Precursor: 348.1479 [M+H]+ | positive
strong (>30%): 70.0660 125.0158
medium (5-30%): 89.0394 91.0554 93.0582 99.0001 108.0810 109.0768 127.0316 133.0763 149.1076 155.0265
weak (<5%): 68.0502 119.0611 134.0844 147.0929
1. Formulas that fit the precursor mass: C18H22ClN3O2 (+1.6 ppm), C9H26N5O5PS (+4.0 ppm), C19H25NOS2 (+8.3 ppm), C14H18ClN9 (+9.4 ppm); 64 CHNOPSFCl formulas within 10 ppm
2. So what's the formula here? C18H22ClN3O2
3. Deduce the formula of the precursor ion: C18H23ClN3O2+
4. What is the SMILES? c1(C)nn(C)cc1C1CCCN1C(=O)Cc1c(Cl)cccc1OC
5. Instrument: Bruker timsTOF Pro 2
6. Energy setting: 60 eV
7. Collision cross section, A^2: 179.6
